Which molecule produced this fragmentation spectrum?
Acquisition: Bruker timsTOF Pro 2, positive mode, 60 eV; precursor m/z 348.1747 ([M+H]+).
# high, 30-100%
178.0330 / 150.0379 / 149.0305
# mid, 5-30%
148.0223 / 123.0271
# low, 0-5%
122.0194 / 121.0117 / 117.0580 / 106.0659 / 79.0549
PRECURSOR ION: C18H26N3O2S+
FORMULA: C18H25N3O2S
GROUPS: amide, secondary amine, benzene ring, thiazole
SMILES: Cn1c(=O)sc2cc(CNCCC(=O)NC3CCCCC3)ccc21
